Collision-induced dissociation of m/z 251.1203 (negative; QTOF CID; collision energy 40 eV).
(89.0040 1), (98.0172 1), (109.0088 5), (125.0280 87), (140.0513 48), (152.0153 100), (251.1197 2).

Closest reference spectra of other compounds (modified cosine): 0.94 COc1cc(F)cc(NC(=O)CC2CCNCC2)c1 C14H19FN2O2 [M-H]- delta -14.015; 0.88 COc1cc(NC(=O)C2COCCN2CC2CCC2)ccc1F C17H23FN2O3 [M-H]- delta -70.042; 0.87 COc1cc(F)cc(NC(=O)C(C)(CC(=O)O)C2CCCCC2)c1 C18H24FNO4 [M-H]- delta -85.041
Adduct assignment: [M-H]-
Determine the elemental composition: C13H17FN2O2
Annotate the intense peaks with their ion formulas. 152.0153 C7H3FNO2-, 140.0513 C7H7FNO-, 125.0280 C6H4FNO-
Proposed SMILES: C1CCCNC1C(=O)Nc1cc(F)cc(OC)c1
